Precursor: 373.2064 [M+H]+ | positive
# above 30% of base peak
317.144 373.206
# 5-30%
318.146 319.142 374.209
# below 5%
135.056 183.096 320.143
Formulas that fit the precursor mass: C20H28N4OS (+2.0 ppm), C18H33N2O2PS (-2.5 ppm), C16H33FO6S (+2.5 ppm), C14H31Cl2FN6 (+5.4 ppm); 58 CHNOPSFCl formulas within 10 ppm
Molecular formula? C20H28N4OS
Formula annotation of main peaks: 317.144 C16H21N4OS+, 183.096 C9H15N2S+
Suggested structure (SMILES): Cc1cnc(C2CCN(C(=O)c3cc(C4CC4)n(C(C)(C)C)n3)CC2)s1
What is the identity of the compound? 1-(1-tert-butyl-5-cyclopropyl-1H-pyrazole-3-carbonyl)-4-(5-methyl-1,3-thiazol-2-yl)piperidine
Instrument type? Bruker timsTOF Pro 2
Collision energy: 20 eV
Collision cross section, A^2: 195.7
